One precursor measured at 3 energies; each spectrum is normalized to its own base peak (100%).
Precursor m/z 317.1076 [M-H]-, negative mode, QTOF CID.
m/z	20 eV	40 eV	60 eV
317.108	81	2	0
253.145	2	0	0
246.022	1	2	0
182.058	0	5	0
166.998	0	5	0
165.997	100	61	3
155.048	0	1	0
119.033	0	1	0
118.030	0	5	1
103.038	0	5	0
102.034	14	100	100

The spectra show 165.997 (C7H4NO2S-) as the strongest signal at low energy, with 102.034 (C7H4N-) taking its place at high energy.
fragments: 165.997 C7H4NO2S-; 102.034 C7H4N-
formula: C15H18N4O2S
smiles: C(CN(c1cn[nH]c1)S(=O)(=O)c1cccc(C#N)c1)C(C)C
name: 3-cyano-N-(3-methylbutyl)-N-(1H-pyrazol-4-yl)benzene-1-sulfonamide
